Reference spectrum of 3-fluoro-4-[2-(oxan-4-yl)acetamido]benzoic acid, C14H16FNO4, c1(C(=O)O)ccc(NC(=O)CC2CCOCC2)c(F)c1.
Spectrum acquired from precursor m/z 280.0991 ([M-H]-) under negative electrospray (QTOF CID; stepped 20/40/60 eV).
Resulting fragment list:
high at m/z 216.103 158.061.
mid at m/z 236.110 280.099 131.038.
low at m/z 118.029.
Collision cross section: 184.9
